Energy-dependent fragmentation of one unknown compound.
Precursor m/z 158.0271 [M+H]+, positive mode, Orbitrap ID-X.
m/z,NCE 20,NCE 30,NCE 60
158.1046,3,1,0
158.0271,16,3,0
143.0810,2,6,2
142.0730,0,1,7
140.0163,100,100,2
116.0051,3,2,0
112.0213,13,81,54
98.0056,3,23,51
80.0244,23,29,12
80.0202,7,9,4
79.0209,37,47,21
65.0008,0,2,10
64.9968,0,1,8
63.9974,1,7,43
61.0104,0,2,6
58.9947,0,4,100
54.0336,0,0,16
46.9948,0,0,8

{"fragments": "140.0163 C6H6NOS+; 112.0213 C5H6NS+; 98.0056 C4H4NS+", "formula": "C6H7NO2S", "name": "3-(2-Thiazolyl)propionic acid", "smiles": "c1(CCC(=O)O)nccs1"}
